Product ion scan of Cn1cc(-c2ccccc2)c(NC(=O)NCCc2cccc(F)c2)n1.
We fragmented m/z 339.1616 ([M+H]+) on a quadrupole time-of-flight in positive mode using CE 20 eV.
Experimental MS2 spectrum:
123.061  279 (C8H8F+), 140.087  442 (C8H11FN+), 174.102  68 (C10H12N3+), 200.082  453 (C11H10N3O+), 339.161  999 (C19H20FN4O+)
Ion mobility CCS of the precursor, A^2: 178.6
